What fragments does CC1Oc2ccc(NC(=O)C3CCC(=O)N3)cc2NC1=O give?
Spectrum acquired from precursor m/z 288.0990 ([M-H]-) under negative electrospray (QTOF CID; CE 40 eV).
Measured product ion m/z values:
mz,intensity
148.028,100
149.036,86
121.041,66
232.072,37
134.061,25
189.066,19
245.092,19
94.029,7
162.055,4
108.046,3
134.023,2
161.071,2
CCS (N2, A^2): 171.0
